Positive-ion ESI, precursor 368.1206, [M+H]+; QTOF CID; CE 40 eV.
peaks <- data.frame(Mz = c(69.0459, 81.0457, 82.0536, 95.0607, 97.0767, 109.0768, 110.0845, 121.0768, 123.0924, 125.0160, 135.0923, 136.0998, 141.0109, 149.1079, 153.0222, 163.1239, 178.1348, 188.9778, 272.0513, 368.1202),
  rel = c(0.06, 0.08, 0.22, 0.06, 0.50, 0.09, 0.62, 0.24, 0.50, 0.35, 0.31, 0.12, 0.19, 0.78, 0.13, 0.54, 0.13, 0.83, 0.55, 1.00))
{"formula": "C17H22ClN3O2S", "groups": "sulfonamide, benzene ring, piperidine, imidazole, aryl chloride", "smiles": "CCn1ccnc1C1CCCCN1S(=O)(=O)c1ccc(C)cc1Cl"}
